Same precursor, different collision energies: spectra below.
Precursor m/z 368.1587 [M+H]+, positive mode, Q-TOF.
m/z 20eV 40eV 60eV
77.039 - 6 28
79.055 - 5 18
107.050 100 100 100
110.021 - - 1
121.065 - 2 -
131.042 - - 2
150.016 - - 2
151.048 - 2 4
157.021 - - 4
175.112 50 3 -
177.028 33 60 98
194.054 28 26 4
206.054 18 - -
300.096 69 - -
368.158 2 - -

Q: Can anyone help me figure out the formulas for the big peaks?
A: 300.096 C13H13F3N3O2+; 206.054 C7H7F3N3O+; 194.054 C6H7F3N3O+; 177.028 C6H4F3N2O+; 175.112 C12H15O+; 107.050 C7H7O+
Q: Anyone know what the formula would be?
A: C18H20F3N3O2
Q: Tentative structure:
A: FC(F)(F)Cn1cc(C(=O)NCc2ccccc2OC2CCCC2)cn1
